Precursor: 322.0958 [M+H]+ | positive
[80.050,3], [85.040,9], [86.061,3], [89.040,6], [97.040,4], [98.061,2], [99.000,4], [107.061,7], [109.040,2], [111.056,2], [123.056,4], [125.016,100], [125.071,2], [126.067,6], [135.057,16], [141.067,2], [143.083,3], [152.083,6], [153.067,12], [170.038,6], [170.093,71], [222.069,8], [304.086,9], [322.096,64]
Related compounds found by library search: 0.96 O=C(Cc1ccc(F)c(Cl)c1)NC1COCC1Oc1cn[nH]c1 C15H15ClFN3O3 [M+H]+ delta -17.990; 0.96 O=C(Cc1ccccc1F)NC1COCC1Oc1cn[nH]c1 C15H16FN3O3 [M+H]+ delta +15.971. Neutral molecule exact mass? 321.0880. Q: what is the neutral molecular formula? C15H16ClN3O3. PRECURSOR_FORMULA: C15H17ClN3O3+. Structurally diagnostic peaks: 125.016 = chlorobenzyl. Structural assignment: O=C(Cc1cccc(Cl)c1)NC1COCC1Oc1cn[nH]c1. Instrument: Bruker timsTOF Pro 2. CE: 20/40/60 eV combined. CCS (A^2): 167.2.
